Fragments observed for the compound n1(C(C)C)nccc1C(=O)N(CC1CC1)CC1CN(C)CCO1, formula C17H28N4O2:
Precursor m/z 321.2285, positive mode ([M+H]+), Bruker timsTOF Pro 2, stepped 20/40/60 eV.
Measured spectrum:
95.0247 [703] [C4H3N2O+]
112.0767 [154] [C6H10NO+]
114.0923 [342] [C6H12NO+]
121.0770 [41] [C7H9N2+]
123.0928 [40] [C7H11N2+]
137.0719 [154] [C7H9N2O+]
149.0718 [136] [C8H9N2O+]
168.1395 [42] [C10H18NO+]
191.1188 [45] [C11H15N2O+]
225.1352 [102] [C10H17N4O2+]
267.1821 [175] [C13H23N4O2+]
279.1820 [261] [C14H23N4O2+]
321.2294 [999] [C17H29N4O2+]
